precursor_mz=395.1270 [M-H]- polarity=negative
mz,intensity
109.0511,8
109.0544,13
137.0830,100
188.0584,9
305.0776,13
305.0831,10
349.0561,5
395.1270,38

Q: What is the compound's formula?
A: C21H21ClN4O2
Q: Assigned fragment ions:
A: 137.0830 C6H9N4-; 109.0511 C4H5N4-
Q: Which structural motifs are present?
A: amide, benzene ring, aryl chloride
Q: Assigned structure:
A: O=C(Cc1cccc(OCc2ccc(Cl)cc2)c1)NC1(c2nnc[nH]2)CCC1
Q: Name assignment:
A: 2-{3-[(4-chlorophenyl)methoxy]phenyl}-N-[1-(4H-1,2,4-triazol-3-yl)cyclobutyl]acetamide
Q: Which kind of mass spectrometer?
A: Bruker timsTOF Pro 2
Q: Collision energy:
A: stepped 20/40/60 eV
Q: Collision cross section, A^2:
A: 202.8
